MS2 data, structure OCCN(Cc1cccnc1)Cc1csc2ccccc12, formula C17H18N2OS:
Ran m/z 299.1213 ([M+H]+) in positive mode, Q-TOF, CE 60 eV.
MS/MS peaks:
68.980:5 77.039:4 103.055:14 115.055:6 121.011:3 147.027:100
